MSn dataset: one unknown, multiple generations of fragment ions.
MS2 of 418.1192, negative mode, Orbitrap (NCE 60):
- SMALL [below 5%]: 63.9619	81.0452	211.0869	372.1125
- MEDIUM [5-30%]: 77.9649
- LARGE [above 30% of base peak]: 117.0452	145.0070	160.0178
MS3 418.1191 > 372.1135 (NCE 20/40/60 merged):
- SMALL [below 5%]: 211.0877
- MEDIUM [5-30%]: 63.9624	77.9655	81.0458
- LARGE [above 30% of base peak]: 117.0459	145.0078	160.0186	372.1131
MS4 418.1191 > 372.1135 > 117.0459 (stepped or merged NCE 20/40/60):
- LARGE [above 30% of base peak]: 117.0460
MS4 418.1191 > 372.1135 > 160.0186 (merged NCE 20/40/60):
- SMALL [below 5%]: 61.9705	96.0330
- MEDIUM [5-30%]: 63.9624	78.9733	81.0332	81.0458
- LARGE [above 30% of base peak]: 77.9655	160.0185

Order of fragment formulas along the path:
C18H20N5O5S- -(CH2O2)-> C17H18N5O3S- -(C10H13N3O3S)-> C7H5N2-
C18H20N5O5S- -(CH2O2)-> C17H18N5O3S- -(C13H12N2O)-> C4H6N3O2S-
Which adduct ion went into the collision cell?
[M+HCOO]-
Formula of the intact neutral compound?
C17H19N5O3S
Structure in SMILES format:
Cn1cnc(S(=O)(=O)N2CCC(C(=O)Nc3cccc(C#N)c3)CC2)c1
Compound:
N-(3-cyanophenyl)-1-[(1-methyl-1H-imidazol-4-yl)sulfonyl]piperidine-4-carboxamide
